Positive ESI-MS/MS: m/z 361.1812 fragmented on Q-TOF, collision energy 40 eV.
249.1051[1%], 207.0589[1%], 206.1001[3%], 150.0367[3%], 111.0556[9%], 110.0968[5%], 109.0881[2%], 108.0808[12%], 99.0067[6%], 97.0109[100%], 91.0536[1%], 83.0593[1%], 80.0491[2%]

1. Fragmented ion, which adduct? [M+H]+
2. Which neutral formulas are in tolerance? C17H24N6OS (+1.9 ppm), C15H27F3O6 (-5.7 ppm), C14H25ClF4N4 (+9.8 ppm); 63 CHNOPSFCl formulas within 10 ppm
3. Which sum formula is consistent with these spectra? C17H24N6OS
4. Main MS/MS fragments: 206.1001 C12H16NS+, 110.0968 C7H12N+, 108.0808 C7H10N+, 97.0109 C5H5S+
5. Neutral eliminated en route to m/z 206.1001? C5H9N5O
6. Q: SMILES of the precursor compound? C1CC2(CCN1)CC2N(Cc1ccsc1)C(=O)c1cn(CCN)nn1
7. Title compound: 1-(2-aminoethyl)-N-{6-azaspiro[2.5]octan-1-yl}-N-[(thiophen-3-yl)methyl]-1H-1,2,3-triazole-4-carboxamide
